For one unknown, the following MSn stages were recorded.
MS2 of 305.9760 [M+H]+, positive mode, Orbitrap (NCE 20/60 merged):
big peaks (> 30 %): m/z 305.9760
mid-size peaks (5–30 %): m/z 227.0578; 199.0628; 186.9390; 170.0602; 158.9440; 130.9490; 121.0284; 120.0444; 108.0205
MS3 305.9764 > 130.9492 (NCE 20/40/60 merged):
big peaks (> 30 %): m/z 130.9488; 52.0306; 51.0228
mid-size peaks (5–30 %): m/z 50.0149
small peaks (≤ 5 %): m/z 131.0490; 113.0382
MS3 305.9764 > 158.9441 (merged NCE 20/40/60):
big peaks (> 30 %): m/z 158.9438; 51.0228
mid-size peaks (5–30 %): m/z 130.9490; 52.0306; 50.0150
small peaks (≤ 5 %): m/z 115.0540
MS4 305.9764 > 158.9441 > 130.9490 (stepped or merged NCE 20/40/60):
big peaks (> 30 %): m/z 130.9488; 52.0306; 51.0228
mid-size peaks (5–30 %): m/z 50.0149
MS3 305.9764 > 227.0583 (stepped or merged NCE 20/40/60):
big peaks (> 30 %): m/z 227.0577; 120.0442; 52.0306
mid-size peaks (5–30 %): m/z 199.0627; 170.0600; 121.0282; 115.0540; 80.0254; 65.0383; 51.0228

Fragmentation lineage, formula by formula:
C13H9BrNO3+ -(Br)-> C13H9NO3+
{"formula": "C13H8BrNO3", "smiles": "c12oc(-c3ccc(O)cc3)nc1cc(O)cc2Br"}
